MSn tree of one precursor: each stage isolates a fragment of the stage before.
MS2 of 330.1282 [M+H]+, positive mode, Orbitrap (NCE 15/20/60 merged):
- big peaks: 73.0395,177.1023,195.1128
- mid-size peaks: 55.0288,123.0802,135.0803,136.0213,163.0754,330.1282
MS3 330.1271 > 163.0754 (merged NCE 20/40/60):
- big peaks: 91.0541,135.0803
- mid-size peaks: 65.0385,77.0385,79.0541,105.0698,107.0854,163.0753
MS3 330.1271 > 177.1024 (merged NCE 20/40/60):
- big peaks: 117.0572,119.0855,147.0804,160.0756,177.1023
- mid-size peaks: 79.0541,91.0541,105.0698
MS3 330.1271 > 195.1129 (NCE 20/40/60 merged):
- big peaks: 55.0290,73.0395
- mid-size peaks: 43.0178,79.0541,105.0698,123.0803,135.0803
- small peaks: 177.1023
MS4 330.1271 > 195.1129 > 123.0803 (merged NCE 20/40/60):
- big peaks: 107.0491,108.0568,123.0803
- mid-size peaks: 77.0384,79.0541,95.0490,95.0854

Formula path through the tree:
C17H20N3O2S+ -(C7H9N3S)-> C10H11O2+
C17H20N3O2S+ -(C7H7NOS)-> C10H13N2O+
C17H20N3O2S+ -(C7H5NS)-> C10H15N2O2+ -(C2H4N2O)-> C8H11O+
Suggest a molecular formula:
C17H19N3O2S
Deduced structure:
Cc1ccc(C)c(OCC(=O)NNC(=S)Nc2ccccc2)c1
Identity:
2-[(2,5-dimethylphenoxy)acetyl]-N-phenylhydrazinecarbothioamide
